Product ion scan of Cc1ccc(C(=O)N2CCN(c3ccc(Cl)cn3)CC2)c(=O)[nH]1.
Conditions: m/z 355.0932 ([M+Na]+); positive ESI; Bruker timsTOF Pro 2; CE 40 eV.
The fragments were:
{"Mz": [97.072, 97.076, 99.092, 106.064, 125.007, 135.092, 136.091, 147.091, 155.012, 158.022, 184.043],
 "intensity": [7, 6, 5, 5, 15, 100, 7, 6, 5, 61, 11]}
CCS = 177.7
